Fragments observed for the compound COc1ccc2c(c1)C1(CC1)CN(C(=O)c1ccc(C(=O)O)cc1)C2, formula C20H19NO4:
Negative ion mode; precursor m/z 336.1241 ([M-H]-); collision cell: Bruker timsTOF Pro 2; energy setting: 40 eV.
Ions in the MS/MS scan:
- STRONG (over 30%): 292.1353
- MEDIUM (5 to 30%): 277.1113	172.0775
- WEAK (up to 5%): 276.1026	145.0659	262.0887
